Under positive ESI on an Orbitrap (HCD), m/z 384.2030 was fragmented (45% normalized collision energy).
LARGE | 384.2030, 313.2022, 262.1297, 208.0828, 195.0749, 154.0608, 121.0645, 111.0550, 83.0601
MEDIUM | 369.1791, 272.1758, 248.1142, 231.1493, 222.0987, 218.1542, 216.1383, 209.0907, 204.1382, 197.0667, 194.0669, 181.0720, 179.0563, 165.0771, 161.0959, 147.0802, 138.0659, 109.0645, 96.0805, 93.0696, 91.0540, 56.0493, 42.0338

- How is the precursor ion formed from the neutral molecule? [M+H]+
- Neutral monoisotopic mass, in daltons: 383.1957
- What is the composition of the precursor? C20H26N5O3+
- Give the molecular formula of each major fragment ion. 262.1297 C12H16N5O2+, 248.1142 C11H14N5O2+, 222.0987 C9H12N5O2+, 208.0828 C8H10N5O2+, 204.1382 C13H18NO+, 195.0749 C7H9N5O2+, 181.0720 C7H9N4O2+, 121.0645 C8H9O+
- Note: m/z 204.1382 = C13H18NO+
- Loss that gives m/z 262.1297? C8H10O
- What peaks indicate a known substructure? 91.0540 = benzyl/tropylium
- Formula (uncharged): C20H25N5O3
- Degrees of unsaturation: 11
- What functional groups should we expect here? methoxy; benzene ring; piperidine; imidazole; pyrimidine
- Annotation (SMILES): [nH]1c(=O)c2c(nc(N3CCC(Cc4ccccc4OC)CC3)n2C)n(C)c1=O
